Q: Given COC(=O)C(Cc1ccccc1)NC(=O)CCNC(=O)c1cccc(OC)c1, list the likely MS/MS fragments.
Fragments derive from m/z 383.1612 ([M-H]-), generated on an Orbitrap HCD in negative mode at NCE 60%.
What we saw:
[41.998, 100] [CNO-]|[118.065, 39] [C8H8N-]|[144.081, 27] [C10H10N-]|[117.070, 24] [C9H9-]|[150.055, 18] [C8H8NO2-]|[116.050, 16] [C8H6N-]|[81.021, 12] [C4H3NO-]|[188.070, 6] [C11H10NO2-]|[97.016, 5] [C4H3NO2-]|[96.008, 4] [C4H2NO2-]|[91.054, 4] [C7H7-]|[145.065, 4] [C10H9O-]|[200.070, 3]|[109.016, 3] [C5H3NO2-]|[169.076, 2] [C11H9N2-]|[142.065, 2] [C10H8N-]
